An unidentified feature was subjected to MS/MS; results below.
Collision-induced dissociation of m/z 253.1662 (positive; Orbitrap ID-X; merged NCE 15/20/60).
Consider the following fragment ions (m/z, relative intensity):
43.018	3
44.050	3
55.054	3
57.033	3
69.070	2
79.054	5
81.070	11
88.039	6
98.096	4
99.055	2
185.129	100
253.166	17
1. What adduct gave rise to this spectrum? [M+H]+
2. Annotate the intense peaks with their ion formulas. 185.129 C9H17N2O2+, 98.096 C6H12N+, 81.070 C6H9+, 79.054 C6H7+, 55.054 C4H7+, 44.050 C2H6N+
3. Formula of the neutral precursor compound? C12H20N4O2
4. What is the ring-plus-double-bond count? 5
5. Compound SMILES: O=C(NCCn1ccnc1)N1CCCC(CO)C1
